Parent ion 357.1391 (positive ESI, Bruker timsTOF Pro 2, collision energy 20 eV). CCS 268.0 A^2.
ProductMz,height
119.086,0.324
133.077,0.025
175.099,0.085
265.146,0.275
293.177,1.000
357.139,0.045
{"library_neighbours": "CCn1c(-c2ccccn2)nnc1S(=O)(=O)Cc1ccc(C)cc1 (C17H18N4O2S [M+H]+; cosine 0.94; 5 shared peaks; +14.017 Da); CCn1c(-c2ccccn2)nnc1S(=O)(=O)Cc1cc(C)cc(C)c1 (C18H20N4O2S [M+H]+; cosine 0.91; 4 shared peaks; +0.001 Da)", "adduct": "[M+H]+", "candidate_formulas": "C16H14F2N8 (+2.5 ppm), C18H20N4O2S (+3.2 ppm), C8H21F4N6O3P (-8.6 ppm); 84 CHNOPSFCl formulas within 10 ppm", "formula": "C18H20N4O2S", "fragments": "175.099 C9H11N4+, 119.086 C9H11+", "groups": "sulfone, benzene ring, pyridine", "smiles": "CCn1c(-c2ccccn2)nnc1S(=O)(=O)Cc1ccc(C)c(C)c1"}
